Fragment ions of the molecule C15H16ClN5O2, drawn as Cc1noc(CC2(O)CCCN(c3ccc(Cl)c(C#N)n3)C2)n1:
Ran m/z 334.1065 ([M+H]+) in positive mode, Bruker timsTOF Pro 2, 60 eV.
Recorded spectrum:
m/z | I(rel) | Annotation
:-: | :-: | :-:
77.039 | 32 | 
79.055 | 15 | C6H7+
94.065 | 9 | C6H8N+
101.014 | 10 | C6HN2+
136.990 | 100 | C6H2ClN2+
139.006 | 9 | C6H4ClN2+
154.017 | 12 | C6H5ClN3+
164.002 | 19 | C7H3ClN3+
166.018 | 34 | C7H5ClN3+
190.018 | 13 | C9H5ClN3+
191.025 | 11 | 
192.033 | 19 | C9H7ClN3+
203.026 | 7 | 
204.033 | 19 | C10H7ClN3+
216.033 | 38 | C11H7ClN3+
232.064 | 30 | C12H11ClN3+
